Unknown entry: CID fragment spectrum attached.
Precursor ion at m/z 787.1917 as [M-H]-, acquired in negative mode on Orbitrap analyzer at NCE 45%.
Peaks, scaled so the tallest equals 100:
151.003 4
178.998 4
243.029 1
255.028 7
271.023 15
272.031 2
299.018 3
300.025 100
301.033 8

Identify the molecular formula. C33H40O22. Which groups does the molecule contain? phenol; alcohol; glycoside; benzene ring. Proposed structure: O=c1c(OC2OC(CO)C(O)C(O)C2OC2OC(CO)C(O)C(O)C2OC2OC(CO)C(O)C(O)C2O)c(-c2ccc(O)c(O)c2)oc2cc(O)cc(O)c12.
